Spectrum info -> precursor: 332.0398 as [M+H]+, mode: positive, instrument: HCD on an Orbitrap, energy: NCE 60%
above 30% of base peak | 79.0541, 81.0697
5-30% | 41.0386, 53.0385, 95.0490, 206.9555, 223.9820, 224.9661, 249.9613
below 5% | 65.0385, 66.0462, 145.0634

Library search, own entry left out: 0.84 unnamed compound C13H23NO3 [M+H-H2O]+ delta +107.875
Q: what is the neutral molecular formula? C15H14BrN3O
Which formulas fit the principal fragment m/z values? 249.9613 C9H5BrN3O+, 223.9820 C8H7BrN3+, 206.9555 C8H4BrN2+, 95.0490 C6H7O+, 81.0697 C6H9+, 79.0541 C6H7+, 53.0385 C4H5+, 41.0386 C3H5+
Name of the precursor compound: N-(6-bromo-1,8-naphthyridin-2-yl)-1-methyl-3-methylidenecyclobutane-1-carboxamide
Molecular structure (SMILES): C=C1CC(C)(C(=O)Nc2ccc3cc(Br)cnc3n2)C1
